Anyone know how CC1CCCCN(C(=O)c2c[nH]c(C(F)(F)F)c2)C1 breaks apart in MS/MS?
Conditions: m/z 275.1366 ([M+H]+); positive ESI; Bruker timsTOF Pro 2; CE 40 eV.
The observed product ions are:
- ABUNDANT: 142.011 / 162.017
- LESS ABUNDANT: 114.128
- LOW ABUNDANCE: 114.016 / 275.138
Collision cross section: 160.1
